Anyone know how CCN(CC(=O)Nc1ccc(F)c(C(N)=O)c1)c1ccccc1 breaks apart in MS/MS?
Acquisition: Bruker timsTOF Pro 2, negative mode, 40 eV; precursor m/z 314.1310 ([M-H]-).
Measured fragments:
[77.0383 <2>, 90.0346 <8>, 110.0413 <45>, 131.0404 <3>, 132.0464 <3>, 136.0186 <4>, 150.0350 <3>, 150.0390 <3>, 153.0468 <100>, 193.0419 <69>, 243.0944 <7>, 314.1295 <5>]
